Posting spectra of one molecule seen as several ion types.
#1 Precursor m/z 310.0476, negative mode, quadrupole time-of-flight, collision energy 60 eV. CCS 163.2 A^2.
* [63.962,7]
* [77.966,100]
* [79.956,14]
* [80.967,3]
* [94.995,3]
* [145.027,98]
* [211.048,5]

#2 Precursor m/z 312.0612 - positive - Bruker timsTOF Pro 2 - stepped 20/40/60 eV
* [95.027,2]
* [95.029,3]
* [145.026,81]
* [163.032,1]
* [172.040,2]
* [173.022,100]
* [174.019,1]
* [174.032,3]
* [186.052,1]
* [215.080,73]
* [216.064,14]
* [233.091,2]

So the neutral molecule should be 311.0549 from 310.0476 as [M-H]-, 311.0539 from 312.0612 as [M+H]+.
FORMULA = C10H12F3N3O3S
FRAGMENTS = from the [M-H]- precursor, 211.048 C10H6F3N2-, 145.027 C7H4F3-, 79.956 O3S-, 77.966 NO2S-, 63.962 O2S-
SMILES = NS(=O)(=O)NCCNC(=O)c1ccc(C(F)(F)F)cc1
